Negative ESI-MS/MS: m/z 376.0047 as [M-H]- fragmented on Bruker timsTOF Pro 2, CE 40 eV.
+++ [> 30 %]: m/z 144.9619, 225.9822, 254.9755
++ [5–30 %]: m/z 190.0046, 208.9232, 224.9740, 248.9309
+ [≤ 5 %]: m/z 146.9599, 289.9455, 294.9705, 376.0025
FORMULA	C12H13Cl2N5O3S
SMILES	CN(C)C(=O)Cn1cnc(NS(=O)(=O)c2cc(Cl)ccc2Cl)n1
